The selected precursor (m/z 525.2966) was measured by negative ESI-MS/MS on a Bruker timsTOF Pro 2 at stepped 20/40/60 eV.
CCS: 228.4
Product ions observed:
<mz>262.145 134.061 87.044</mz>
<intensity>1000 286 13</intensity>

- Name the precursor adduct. [2M-H]-
- Based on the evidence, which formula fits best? C15H21NO3
- Structure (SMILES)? Cc1cccc(C(=O)NC(C)(C)C(C)(C)C(=O)O)c1
